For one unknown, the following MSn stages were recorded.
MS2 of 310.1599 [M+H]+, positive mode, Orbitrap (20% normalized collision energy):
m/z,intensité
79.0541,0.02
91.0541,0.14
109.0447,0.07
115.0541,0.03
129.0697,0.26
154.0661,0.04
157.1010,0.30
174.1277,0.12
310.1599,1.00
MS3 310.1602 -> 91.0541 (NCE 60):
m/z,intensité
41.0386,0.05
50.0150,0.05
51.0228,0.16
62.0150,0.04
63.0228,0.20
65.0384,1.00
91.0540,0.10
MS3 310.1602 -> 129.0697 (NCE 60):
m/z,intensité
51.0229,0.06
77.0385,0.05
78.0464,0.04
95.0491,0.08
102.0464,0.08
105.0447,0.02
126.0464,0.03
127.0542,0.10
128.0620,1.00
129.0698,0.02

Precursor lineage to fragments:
C20H21FNO+ -(C13H14FNO)-> C7H7+
C20H21FNO+ -(C10H12FNO)-> C10H9+
Which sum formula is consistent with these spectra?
C20H20FNO
Tentative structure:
O=C(Cc1ccc(F)cc1)N1CC2(CC(c3ccccc3)C2)C1
